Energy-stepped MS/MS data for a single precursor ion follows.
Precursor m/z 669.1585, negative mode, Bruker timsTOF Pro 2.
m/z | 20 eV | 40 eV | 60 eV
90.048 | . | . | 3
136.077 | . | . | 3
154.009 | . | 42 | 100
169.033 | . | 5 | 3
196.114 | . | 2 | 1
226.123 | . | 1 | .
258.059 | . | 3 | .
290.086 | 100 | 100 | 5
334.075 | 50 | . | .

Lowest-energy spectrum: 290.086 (C15H16NO3S-) on top. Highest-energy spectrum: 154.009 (C7H6O2S-) on top.
Note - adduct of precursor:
[2M-H]-
What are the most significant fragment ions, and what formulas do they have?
334.075 C16H16NO5S-, 290.086 C15H16NO3S-, 154.009 C7H6O2S-
Proposed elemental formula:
C16H17NO5S
SMILES:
c1(CC(=O)O)cccc(S(=O)(=O)N(C)c2ccccc2OC)c1
